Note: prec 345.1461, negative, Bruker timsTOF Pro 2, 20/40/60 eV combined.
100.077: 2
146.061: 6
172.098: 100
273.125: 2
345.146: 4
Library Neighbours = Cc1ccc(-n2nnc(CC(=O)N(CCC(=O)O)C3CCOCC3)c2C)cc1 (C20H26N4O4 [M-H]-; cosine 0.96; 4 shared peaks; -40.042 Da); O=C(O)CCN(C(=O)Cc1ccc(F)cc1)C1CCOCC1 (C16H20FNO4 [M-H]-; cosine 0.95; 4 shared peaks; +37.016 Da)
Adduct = [M-H]-
Formula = C18H22N2O5
Rdbe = 9
Groups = carboxylic acid, amide, lactam, benzene ring
Smiles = O=C(O)CCN(C(=O)C1CNC(=O)c2ccccc21)C1CCOCC1
